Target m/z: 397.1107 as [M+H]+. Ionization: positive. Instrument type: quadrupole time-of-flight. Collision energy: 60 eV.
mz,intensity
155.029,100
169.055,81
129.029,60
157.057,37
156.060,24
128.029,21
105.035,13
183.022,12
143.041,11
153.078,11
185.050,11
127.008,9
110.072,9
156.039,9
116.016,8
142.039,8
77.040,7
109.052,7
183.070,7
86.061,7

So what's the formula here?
C17H21ClN4O3S
The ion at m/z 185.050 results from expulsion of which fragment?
C11H13ClO2
Sum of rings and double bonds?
9
2D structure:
n1nc(SCc2ccc(C(=O)OC)c(Cl)c2)n(CC)c1N1CCOCC1
